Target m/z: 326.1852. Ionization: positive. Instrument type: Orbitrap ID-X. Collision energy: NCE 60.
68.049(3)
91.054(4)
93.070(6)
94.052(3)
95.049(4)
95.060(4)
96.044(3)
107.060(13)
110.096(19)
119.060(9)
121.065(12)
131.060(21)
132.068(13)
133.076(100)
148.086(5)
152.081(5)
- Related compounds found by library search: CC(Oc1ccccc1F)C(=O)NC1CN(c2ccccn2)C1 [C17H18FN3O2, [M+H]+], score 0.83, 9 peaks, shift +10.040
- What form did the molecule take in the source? [M+H]+
- Which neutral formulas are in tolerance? C12H20FN9O (+1.4 ppm), C12H28FN5S2 (+2.8 ppm), C19H23N3O2 (-3.4 ppm), C12H28N3O5P (+3.9 ppm), C11H25ClFN7O (-4.3 ppm); 14 CHNOPSFCl formulas within 5 ppm
- What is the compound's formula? C19H23N3O2
- The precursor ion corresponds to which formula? C19H24N3O2+
- What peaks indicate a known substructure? 91.054 = benzyl/tropylium
- Unsaturation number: 10
- Deduced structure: C1C(NC(=O)COc2ccc(C(C)C)cc2)CN1c1ccccn1
